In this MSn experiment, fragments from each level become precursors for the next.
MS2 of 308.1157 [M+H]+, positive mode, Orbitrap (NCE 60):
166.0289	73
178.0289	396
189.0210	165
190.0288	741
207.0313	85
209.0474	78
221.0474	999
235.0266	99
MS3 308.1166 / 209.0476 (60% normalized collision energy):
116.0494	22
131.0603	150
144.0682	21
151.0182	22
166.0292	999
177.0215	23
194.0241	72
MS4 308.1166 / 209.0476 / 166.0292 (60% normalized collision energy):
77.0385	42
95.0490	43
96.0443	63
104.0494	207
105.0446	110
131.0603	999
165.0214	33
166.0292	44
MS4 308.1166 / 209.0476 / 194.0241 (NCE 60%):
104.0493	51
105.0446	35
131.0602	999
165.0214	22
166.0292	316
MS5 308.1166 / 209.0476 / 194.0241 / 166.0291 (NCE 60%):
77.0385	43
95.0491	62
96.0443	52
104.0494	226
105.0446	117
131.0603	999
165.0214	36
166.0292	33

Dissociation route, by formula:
C15H19ClN3O2+, minus C5H9NO gives C10H10ClN2O+, minus C2H3O gives C8H7ClN2+
C15H19ClN3O2+, minus C5H9NO gives C10H10ClN2O+, minus CH3 gives C9H7ClN2O+, minus CO gives C8H7ClN2+
- Top-ranked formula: C15H18ClN3O2
- Translate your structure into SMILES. COc1ccc2ncc(Cl)c(NCC(C)(C)C(N)=O)c2c1
- So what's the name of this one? 3-[(3-chloro-6-methoxyquinolin-4-yl)amino]-2,2-dimethylpropanamide
